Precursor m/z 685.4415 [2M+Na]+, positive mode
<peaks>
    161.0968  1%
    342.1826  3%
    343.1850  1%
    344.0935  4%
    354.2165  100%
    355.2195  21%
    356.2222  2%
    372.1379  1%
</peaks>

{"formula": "C19H29N3O2", "groups": "amide; urea; benzene ring; piperidine", "smiles": "CCN(C(=O)N1CCCC(CNC(=O)c2ccccc2)C1)C(C)C", "instrument": "Bruker timsTOF Pro 2", "collision_energy": "stepped 20/40/60 eV", "ccs": "255.7"}
